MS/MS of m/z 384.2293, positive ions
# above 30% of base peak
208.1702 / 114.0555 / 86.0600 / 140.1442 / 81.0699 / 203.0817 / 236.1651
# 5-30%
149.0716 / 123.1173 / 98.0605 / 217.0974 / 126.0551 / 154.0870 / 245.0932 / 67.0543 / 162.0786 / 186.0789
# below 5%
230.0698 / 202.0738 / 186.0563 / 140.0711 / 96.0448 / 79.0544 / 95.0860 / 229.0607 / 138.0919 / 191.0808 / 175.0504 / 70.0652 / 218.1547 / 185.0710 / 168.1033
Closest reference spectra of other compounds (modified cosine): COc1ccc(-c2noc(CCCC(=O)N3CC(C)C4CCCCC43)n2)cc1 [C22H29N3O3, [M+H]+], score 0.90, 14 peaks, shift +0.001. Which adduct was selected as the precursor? [M+H]+. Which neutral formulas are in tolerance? C19H30FN3O4 (0.0 ppm), C16H35Cl2N5O (+0.4 ppm), C22H29N3O3 (+3.0 ppm), C15H34FN5OS2 (+8.2 ppm); 46 CHNOPSFCl formulas within 10 ppm. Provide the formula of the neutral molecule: C22H29N3O3. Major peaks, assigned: 208.1702 C13H22NO+; 203.0817 C11H11N2O2+; 140.1442 C9H18N+; 86.0600 C4H8NO+; 81.0699 C6H9+. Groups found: amide; methoxy; benzene ring; piperidine. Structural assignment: c1cc(-c2noc(CCCC(=O)N3CCCC4CCCCC43)n2)ccc1OC. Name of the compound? 1-(decahydroquinolin-1-yl)-4-[3-(4-methoxyphenyl)-1,2,4-oxadiazol-5-yl]butan-1-one. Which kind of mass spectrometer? Bruker timsTOF Pro 2. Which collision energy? 40 eV. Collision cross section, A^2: 197.5.
